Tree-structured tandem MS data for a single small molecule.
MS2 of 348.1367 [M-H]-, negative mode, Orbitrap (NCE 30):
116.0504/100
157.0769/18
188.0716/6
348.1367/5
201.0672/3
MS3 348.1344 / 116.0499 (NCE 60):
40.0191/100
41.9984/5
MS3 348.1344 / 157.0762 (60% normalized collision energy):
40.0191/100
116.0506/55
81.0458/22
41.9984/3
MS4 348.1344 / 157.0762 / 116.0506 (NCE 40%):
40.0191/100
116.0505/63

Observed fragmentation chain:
C20H18N3O3-, minus C12H12N2O3 gives C8H6N-
C20H18N3O3-, minus C10H9NO3 gives C10H9N2-, minus C2H3N gives C8H6N-
{"formula": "C20H19N3O3", "name": "ETHYL 3-(3-METHYL-1-PHENYL-1H-PYRAZOLE-5-AMIDO)BENZOATE", "smiles": "CCOC(=O)c1cccc(NC(=O)c2cc(C)nn2-c2ccccc2)c1"}
